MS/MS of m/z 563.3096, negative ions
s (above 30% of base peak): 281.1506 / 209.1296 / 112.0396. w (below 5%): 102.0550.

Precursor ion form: [2M-H]-
Anyone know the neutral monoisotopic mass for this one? 282.1580
Deduce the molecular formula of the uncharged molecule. C14H22N2O4
Q: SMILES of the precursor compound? N(C)(CCC(=O)O)C(=O)C1CC(=O)N(C2CCCC2)C1
Instrument: Bruker timsTOF Pro 2
Energy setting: stepped 20/40/60 eV
Collision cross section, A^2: 234.1
